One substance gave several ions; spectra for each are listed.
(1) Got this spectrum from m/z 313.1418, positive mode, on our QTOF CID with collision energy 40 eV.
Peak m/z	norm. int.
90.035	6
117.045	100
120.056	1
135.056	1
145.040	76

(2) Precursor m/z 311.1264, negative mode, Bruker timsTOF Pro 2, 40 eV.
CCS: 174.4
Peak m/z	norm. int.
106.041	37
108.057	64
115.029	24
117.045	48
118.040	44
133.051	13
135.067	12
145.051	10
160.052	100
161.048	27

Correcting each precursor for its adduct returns 312.1345 from 313.1418 as [M+H]+, 312.1337 from 311.1264 as [M-H]-.
1. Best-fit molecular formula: C15H16N6O2
2. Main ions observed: from the [M-H]- precursor, 160.052 C8H6N3O-, 118.040 C6H4N3-, 117.045 C7H5N2-, 108.057 C5H6N3-, 106.041 C5H4N3-
3. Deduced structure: COC1CC(c2ncn[nH]2)N(C(=O)c2cc3cccn3cn2)C1
